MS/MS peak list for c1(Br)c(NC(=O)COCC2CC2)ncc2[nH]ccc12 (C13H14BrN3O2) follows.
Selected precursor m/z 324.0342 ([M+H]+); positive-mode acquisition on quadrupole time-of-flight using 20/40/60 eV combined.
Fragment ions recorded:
144.056=12[C8H6N3+] 194.956=16[C7H4BrN2+] 211.982=21[C7H7BrN3+] 221.967=19[C8H5BrN3+] 223.983=27[C8H7BrN3+] 251.977=100[C9H7BrN3O+] 269.988=47[C9H9BrN3O2+] 324.034=67[C13H15BrN3O2+]
CCS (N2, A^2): 164.2
